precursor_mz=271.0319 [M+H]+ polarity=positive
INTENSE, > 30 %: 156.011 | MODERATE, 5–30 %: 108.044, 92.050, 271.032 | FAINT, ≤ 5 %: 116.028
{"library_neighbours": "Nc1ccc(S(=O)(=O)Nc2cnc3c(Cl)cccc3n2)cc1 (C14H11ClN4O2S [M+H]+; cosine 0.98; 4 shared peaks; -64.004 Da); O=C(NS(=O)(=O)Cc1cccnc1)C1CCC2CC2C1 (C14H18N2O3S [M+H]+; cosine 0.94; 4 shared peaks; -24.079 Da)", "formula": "C9H10N4O2S2", "fragments": "156.011 C6H6NO2S+, 92.050 C6H6N+", "groups": "aniline nitrogen; sulfonamide; benzene ring", "smiles": "Cc1nnc(NS(=O)(=O)c2ccc(N)cc2)s1", "name": "sulfamethizole", "instrument": "Orbitrap ID-X", "collision_energy": "NCE 20"}
